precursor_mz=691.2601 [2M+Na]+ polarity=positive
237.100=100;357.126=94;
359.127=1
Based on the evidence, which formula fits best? C17H22N2O3S. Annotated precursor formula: C34H44N4NaO6S2+. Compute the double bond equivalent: 8. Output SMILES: C=CCN(Cc1coc(-c2ccccc2)n1)S(=O)(=O)C(C)(C)C. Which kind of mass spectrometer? Bruker timsTOF Pro 2. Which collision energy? 40 eV. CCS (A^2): 242.6.
